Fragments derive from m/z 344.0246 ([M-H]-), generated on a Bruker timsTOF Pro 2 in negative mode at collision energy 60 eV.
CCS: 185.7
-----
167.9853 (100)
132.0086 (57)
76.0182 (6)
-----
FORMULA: C16H9ClFN3O3
FRAGMENTS: 167.9853 C7H3ClNO2-; 132.0086 C7H2NO2-
GROUPS: benzene ring, aryl fluoride, aryl chloride
SMILES: O=c1oc2cc(Cl)ccc2n1Cc1nc(-c2ccc(F)cc2)no1
NAME: 6-chloro-3-{[3-(4-fluorophenyl)-1,2,4-oxadiazol-5-yl]methyl}-2,3-dihydro-1,3-benzoxazol-2-one
